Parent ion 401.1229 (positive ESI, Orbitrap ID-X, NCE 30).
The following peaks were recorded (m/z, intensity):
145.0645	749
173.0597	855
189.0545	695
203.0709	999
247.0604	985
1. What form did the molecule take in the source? [M+H]+
2. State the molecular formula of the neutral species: C21H20O8
3. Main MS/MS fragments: 247.0604 C13H11O5+, 203.0709 C12H11O3+, 189.0545 C11H9O3+, 173.0597 C11H9O2+, 145.0645 C10H9O+
4. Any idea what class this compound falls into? Lignans, neolignans and related compounds / Lignan lactones
5. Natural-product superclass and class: Shikimates and Phenylpropanoids / Lignans / Arylnaphthalene and aryltetralin lignans
6. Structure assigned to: 4-hydroxy-9-(4-hydroxy-3,5-dimethoxy-phenyl)-5a,6,8a,9-tetrahydro-5H-isobenzofuro[6,5-f][1,3]benzodioxol-8-one
7. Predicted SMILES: COc1cc(C2c3cc4c(c(O)c3CC3COC(=O)C32)OCO4)cc(OC)c1O
8. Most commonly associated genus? Podophyllum
